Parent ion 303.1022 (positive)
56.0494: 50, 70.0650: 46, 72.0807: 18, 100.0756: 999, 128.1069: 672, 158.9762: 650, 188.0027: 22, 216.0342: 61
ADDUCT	[M+H]+
NEUTRAL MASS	302.0953
CANDIDATE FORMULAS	C14H20Cl2N2O (-1.1 ppm), C10H23O6PS (-1.2 ppm), C11H24FO2PS2 (+3.3 ppm), C8H9F3N10 (-4.8 ppm); 29 CHNOPSFCl formulas within 5 ppm
FORMULA	C14H20Cl2N2O
GROUPS	secondary amine; tertiary amine; benzene ring; morpholine; aryl chloride
SMILES	c1ccc(Cl)c(CNCCCN2CCOCC2)c1Cl
INSTRUMENT	Orbitrap ID-X
COLLISION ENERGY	NCE 60%
